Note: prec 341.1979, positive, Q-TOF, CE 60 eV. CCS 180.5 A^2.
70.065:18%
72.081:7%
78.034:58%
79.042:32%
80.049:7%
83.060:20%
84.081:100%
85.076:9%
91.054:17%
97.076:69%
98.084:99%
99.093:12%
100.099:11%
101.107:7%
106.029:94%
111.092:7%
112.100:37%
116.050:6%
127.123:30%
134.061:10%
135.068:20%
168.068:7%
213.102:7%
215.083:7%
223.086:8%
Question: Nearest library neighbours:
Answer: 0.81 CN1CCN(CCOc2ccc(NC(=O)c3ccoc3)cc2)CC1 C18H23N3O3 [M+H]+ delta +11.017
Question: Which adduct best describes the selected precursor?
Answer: [M+H]+
Question: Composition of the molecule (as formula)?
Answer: C19H24N4O2
Question: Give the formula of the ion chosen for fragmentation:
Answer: C19H25N4O2+
Question: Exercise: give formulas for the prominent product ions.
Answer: 106.029 C6H4NO+; 98.084 C5H10N2+; 84.081 C5H10N+
Question: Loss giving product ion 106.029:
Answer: C13H21N3O
Question: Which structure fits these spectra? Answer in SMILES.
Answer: CN1CCN(CCOc2ccc(NC(=O)c3ccncc3)cc2)CC1
